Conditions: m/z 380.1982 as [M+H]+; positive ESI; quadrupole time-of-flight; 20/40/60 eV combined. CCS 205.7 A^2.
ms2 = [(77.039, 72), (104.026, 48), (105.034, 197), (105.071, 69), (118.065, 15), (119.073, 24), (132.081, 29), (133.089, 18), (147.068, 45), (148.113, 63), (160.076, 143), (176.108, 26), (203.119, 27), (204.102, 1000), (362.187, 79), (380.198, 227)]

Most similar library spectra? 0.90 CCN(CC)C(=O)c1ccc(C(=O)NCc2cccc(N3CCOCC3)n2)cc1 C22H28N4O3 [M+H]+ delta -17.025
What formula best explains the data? C22H25N3O3
What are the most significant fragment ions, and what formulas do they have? 362.187 C22H24N3O2+; 204.102 C12H14NO2+; 160.076 C10H10NO+; 148.113 C10H14N+; 147.068 C9H9NO+; 105.071 C8H9+; 105.034 C7H5O+; 77.039 C6H5+
Can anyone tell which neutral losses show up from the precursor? H2O (water) to 362.187
Any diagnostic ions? 105.034 = benzoyl; 77.039 = phenyl
How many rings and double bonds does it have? 12
Q: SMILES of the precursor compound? CCN(CC)C(=O)c1ccc(C(=O)NC2CCN(c3ccccc3)C2=O)cc1
